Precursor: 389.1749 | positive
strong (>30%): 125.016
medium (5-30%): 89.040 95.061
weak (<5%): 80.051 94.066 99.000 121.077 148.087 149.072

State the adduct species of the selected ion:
[M+H]+
Top-ranked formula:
C20H25ClN4O2
Annotate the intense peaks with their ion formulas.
125.016 C7H6Cl+; 95.061 C5H7N2+; 89.040 C7H5+
SMILES:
C1C(C(=O)N2CCOCC2)C(c2cnn(C)c2)CN1Cc1ccccc1Cl
MS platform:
Bruker timsTOF Pro 2
Which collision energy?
60 eV
CCS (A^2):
194.2
